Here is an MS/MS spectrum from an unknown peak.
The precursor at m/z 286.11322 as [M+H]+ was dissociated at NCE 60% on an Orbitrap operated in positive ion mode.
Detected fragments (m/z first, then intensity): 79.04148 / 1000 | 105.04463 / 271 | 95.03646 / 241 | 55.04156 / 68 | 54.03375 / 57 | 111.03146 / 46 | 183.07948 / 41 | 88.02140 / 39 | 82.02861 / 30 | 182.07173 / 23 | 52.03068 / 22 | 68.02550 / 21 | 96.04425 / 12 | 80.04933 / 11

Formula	C14H15N5S
Smiles	CN(C)C(=S)NN=C(c1ccccn1)c1ccccn1
Name	Dp44mT
